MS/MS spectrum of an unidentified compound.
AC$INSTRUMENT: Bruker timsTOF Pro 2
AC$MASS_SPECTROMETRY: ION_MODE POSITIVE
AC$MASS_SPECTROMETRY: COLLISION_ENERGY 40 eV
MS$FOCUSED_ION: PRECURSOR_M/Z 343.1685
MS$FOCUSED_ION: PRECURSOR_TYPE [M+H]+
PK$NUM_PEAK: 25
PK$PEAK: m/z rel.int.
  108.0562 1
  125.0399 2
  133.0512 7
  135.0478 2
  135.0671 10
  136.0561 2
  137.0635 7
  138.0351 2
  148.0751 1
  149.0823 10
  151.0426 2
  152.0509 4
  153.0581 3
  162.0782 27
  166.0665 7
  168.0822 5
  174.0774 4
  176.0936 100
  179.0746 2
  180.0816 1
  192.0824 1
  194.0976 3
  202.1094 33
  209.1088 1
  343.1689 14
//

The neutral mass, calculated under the [M+H]+ assumption, is 343.1685 - 1.0073 = 342.1612 Da.
Of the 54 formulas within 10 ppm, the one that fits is C17H19FN6O (+2.3 ppm, RDBE 11).
Peak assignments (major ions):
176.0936 C8H10N5+, loss of C9H10FNO
166.0665 C9H9FNO+, loss of C8H11N5
137.0635 C8H8FN+, loss of C9H12N5O
135.0671 C6H7N4+, loss of C11H13FN2O
133.0512 C6H5N4+, loss of C11H15FN2O
Formula C17H19FN6O - structure C1CN(c2ncnc3c2cnn3C)CCN1c1ccc(F)c(OC)c1.
